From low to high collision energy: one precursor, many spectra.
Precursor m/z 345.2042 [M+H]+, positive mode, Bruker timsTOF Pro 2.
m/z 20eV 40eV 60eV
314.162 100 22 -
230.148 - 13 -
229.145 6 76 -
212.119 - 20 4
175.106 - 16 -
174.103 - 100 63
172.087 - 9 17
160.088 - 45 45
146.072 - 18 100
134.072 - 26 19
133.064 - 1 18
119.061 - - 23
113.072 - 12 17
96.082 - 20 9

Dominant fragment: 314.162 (C16H20N5O2+) at low energy, 146.072 (C8H8N3+) at high energy.
FORMULA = C17H24N6O2
SMILES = CNC(=O)NC(=O)CCN1CCCN(c2nc3ccccc3[nH]2)CC1
